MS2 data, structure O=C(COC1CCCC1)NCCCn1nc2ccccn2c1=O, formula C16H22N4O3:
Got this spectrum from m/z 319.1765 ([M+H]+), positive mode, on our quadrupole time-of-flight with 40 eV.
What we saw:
(176.0823 1000) C9H10N3O+;(148.0511 580) C7H6N3O+;(116.0711 558) C5H10NO2+;(88.0402 117) C3H6NO2+;(136.0510 96) C6H6N3O+;(148.0876 85) C8H10N3+;(193.1089 33) C9H13N4O+;(78.0349 25) C5H4N+
